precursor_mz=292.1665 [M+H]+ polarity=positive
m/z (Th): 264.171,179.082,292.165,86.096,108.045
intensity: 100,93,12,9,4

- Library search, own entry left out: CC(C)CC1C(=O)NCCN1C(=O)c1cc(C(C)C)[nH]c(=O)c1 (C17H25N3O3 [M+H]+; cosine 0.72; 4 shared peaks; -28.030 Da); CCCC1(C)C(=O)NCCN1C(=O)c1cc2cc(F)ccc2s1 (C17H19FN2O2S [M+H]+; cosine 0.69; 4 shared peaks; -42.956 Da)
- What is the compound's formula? C15H21N3O3
- Fragment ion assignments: 264.171 C14H22N3O2+, 179.082 C9H11N2O2+, 86.096 C5H12N+
- Diagnostic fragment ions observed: 86.096 = leucine/isoleucine immonium
- Best-matching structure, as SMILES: CC(C)CC1C(=O)NCCN1C(=O)c1cc(C2CC2)no1
- Instrument: Bruker timsTOF Pro 2
- Which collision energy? 20 eV
- Collision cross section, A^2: 175.4
